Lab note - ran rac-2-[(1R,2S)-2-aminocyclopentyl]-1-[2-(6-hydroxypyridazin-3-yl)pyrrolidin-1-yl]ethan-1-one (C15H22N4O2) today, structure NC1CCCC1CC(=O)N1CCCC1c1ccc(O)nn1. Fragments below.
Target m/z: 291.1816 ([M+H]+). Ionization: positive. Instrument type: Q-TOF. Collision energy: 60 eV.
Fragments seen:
strong (>30%): 79.055 [C6H7+] 97.040 [C4H5N2O+] 134.048 [C7H6N2O+] 147.056 [C8H7N2O+] 149.071 [C8H9N2O+]
medium (5-30%): 70.065 [C4H8N+] 77.039 [C6H5+] 80.050 [C5H6N+] 81.071 [C6H9+] 82.066 [C5H8N+] 91.054 [C7H7+] 94.066 [C6H8N+] 109.065 [C7H9O+] 119.060 [C7H7N2+] 121.076 [C7H9N2+] 135.055 [C7H7N2O+]
CCS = 173.3
